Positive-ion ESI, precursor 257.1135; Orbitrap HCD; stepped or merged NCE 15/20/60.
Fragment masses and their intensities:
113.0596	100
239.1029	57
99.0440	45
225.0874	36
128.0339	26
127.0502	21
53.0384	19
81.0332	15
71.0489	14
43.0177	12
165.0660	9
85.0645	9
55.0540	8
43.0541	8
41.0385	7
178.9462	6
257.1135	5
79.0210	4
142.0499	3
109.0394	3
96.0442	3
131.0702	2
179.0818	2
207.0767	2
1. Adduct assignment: [M+H]+
2. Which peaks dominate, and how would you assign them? 239.1029 C11H15N2O4+; 225.0874 C10H13N2O4+; 128.0339 C5H6NO3+; 113.0596 C6H9O2+; 99.0440 C5H7O2+
3. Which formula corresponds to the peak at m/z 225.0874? C10H13N2O4+
4. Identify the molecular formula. C11H16N2O5
5. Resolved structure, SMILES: COCC(C)(CC(=O)O)NC(=O)c1cc(C)on1
